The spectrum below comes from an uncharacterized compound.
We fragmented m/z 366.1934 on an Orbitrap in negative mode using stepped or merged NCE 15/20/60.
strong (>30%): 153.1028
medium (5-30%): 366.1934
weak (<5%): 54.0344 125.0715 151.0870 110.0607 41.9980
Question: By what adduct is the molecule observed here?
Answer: [M-H]-
Question: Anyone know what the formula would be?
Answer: C20H25N5O2
Question: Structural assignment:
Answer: O=C(NC1CC1)C1CCCN1C(=O)NCc1cnn(Cc2ccccc2)c1
